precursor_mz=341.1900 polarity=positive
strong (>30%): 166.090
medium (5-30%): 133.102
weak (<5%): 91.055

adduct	[M+H]+
candidate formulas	C17H28N2O3S (+1.9 ppm), C15H33O4PS (-2.9 ppm), C22H25FO2 (-3.3 ppm), C13H28N2O8 (-5.4 ppm); 41 CHNOPSFCl formulas within 10 ppm
formula	C17H28N2O3S
fragments	166.090 C6H16NO2S+, 133.102 C10H13+, 91.055 C7H7+
smiles	CCN(C(=O)NC(c1ccccc1)C(C)C)C(C)CS(C)(=O)=O
instrument	Bruker timsTOF Pro 2
collision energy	20 eV
ccs	177.5
